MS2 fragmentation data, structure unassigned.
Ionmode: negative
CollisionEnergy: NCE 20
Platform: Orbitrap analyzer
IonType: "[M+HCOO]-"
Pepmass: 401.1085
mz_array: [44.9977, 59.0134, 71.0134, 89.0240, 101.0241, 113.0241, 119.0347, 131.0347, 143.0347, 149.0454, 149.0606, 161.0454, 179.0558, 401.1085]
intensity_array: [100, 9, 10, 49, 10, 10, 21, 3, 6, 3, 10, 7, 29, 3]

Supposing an [M+HCOO]- ion, M works out to 401.1085 - 44.9982 = 356.1103 Da.
Mass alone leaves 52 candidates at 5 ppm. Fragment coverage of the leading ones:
C14H22F2O6S -0.6 ppm, 100%
C10H13FN10O4 -0.6 ppm, 100%
C16H20O9 -1.2 ppm, 100%
C13H12N10O3 +2.6 ppm, 100%
Tied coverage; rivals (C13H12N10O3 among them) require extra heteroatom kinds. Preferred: C16H20O9, -1.2 ppm, RDBE 7.
Peak-by-peak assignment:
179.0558 C6H11O6-, loss of C11H10O5
149.0606 C9H9O2-, loss of C8H12O9
119.0347 C4H7O4-, loss of C13H14O7
113.0241 C5H5O3-, loss of C12H16O8; hexuronic-acid or hexose ring fragment
101.0241 C4H5O3-, loss of C13H16O8
89.0240 C3H5O3-, loss of C14H16O8
71.0134 C3H3O2-, loss of C14H18O9
59.0134 C2H3O2-, loss of C15H18O9; acetate or sugar cross-ring ion
44.9977 CHO2-, loss of C16H20O9
Proposed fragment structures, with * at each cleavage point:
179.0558 *OC1OC(CO)C(O)C(O)C1O
149.0606 *C=C1C(=O)OCC=C1C(*)C=C
119.0347 *OC(CO)C(O)C(*)O
101.0241 *C(O)C(O)C(*)CO
The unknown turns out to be Gentiopicroside; its formula is C16H20O9 and its SMILES is C1C=C2C(=COC(OC3OC(CO)C(O)C(O)C3O)C2C=C)C(=O)O1.
Natural-product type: Terpenoids / Monoterpenoids / Secoiridoid monoterpenoids
Identify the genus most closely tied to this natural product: Gentiana
